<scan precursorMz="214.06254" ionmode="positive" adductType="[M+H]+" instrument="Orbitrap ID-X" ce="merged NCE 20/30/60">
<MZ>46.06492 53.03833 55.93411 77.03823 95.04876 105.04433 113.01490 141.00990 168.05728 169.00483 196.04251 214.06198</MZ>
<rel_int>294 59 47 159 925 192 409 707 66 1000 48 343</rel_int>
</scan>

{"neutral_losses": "C2H7N (dimethylamine or ethylamine) to 169.00483; CH2O2 (formic acid (or H2O + CO)) to 168.05728", "formula": "C10H12ClNO2", "rdbe": "5", "smiles": "CN(C)C(C(=O)O)c1ccc(Cl)cc1"}
